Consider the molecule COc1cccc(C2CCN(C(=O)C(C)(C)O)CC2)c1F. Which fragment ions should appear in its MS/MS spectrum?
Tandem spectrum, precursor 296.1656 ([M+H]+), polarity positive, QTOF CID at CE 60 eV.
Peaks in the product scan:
s (over 30%): 139.0563,109.0458,235.1379,163.0564,220.1144,149.0404,122.0536,147.0612,115.0553. m (5 to 30%): 146.0535,250.1612,121.0454,96.0818,135.0613,82.0663,110.0973,96.0379,133.0460,151.0558,70.0660.
CCS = 171.6
